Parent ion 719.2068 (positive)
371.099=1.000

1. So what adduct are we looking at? [2M+Na]+
2. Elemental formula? C18H15F3N2O2
3. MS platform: Bruker timsTOF Pro 2
4. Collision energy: 20/40/60 eV combined
5. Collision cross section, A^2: 246.2
